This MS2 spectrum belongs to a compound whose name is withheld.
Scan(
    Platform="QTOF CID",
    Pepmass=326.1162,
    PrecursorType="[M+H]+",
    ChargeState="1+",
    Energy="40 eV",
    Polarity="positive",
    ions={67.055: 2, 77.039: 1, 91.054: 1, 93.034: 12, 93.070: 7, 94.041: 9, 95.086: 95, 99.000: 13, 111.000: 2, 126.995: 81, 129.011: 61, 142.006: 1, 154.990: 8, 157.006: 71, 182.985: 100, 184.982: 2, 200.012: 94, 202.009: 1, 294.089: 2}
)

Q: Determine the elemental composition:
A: C16H20ClNO4
Q: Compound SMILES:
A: c1c(C(=O)NC2(CCOC)CCCC2)cc2c(c1Cl)OCO2
Q: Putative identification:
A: 7-chloro-N-[1-(2-methoxyethyl)cyclopentyl]-1,3-dioxaindane-5-carboxamide
